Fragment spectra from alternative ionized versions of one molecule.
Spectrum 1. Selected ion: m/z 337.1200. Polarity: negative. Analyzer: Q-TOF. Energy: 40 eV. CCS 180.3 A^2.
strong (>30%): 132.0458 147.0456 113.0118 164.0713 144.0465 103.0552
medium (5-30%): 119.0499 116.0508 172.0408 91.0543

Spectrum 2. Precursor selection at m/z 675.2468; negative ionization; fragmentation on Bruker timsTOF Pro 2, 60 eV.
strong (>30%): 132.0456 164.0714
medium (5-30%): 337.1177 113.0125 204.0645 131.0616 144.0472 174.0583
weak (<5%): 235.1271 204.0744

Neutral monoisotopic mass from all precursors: 338.1273 from 337.1200 as [M-H]-; 338.1270 from 675.2468 as [2M-H]-.
1. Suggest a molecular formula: C19H18N2O4
2. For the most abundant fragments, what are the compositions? from the [2M-H]- precursor, 337.1177 C19H17N2O4-; 164.0714 C9H10NO2-; 144.0472 C9H6NO-; 132.0456 C8H6NO-
3. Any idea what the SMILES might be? N#CCc1ccc(OCC(=O)NC(Cc2ccccc2)C(=O)O)cc1
